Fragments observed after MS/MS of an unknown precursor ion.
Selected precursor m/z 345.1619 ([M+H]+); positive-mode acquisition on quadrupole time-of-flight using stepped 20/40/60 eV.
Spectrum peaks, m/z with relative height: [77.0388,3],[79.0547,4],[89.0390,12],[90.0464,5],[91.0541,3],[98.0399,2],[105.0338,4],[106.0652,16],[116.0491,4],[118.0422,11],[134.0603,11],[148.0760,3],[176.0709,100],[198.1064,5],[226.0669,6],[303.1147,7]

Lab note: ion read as [M+H]+, so M = 345.1619 - 1.0073 = 344.1546 Da.
Of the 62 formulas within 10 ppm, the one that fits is C19H21FN2O3 (+2.9 ppm, RDBE 10).
Annotated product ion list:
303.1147 C16H16FN2O3+, loss of propene (C3H6)
226.0669 C14H9FNO+, loss of C5H13NO2
176.0709 C10H10NO2+, loss of C9H12FNO
134.0603 C8H8NO+, loss of C11H14FNO2
116.0491 C8H6N+, loss of C11H16FNO3
106.0652 C7H8N+, loss of C12H14FNO3
90.0464 C7H6+, loss of C12H16FN2O3
89.0390 C7H5+, loss of C12H17FN2O3
79.0547 C6H7+, loss of C13H15FN2O3
Structural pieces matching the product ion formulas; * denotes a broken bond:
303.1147 *Oc1ccc(F)cc1NC(=O)c1ccc(CNC(C)=O)cc1
226.0669 *Cc1ccc(C(=O)Nc2cc(F)ccc2*)cc1
176.0709 *C(=O)c1ccc(CNC(C)=O)cc1
106.0652 *NCc1ccc(*)cc1
The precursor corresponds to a C19H21FN2O3 species with structure CC(=O)NCc1ccc(C(=O)Nc2cc(F)ccc2OC(C)C)cc1.
